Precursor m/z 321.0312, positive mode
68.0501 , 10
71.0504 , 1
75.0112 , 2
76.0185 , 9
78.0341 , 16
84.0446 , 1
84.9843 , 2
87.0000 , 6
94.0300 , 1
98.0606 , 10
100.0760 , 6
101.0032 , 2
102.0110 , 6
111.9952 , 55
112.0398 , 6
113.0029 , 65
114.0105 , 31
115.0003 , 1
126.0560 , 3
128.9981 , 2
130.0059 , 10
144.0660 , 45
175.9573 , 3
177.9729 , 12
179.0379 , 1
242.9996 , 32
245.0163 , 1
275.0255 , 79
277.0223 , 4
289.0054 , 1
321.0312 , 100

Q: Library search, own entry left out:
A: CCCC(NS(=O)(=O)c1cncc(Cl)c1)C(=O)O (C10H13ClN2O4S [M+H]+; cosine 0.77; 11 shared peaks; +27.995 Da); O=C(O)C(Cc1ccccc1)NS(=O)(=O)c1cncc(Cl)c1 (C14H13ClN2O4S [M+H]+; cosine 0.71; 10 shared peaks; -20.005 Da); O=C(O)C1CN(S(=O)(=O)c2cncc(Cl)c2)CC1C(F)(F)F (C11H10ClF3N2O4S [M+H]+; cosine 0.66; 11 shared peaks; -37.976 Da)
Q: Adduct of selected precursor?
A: [M+H]+
Q: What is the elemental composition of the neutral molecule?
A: C11H13ClN2O5S
Q: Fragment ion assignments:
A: 275.0255 C10H12ClN2O3S+, 242.9996 C9H8ClN2O2S+, 177.9729 C5H5ClNO2S+, 144.0660 C6H10NO3+, 114.0105 C5H5ClN+, 111.9952 C5H3ClN+, 98.0606 C5H8NO+, 78.0341 C5H4N+
Q: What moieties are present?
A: carboxylic acid; methoxy; sulfonamide; pyridine; pyrrolidine; aryl chloride
Q: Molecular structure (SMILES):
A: COC1CC(C(=O)O)N(S(=O)(=O)c2cncc(Cl)c2)C1
Q: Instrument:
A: Bruker timsTOF Pro 2
Q: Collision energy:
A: 20/40/60 eV combined
Q: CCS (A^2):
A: 168.0
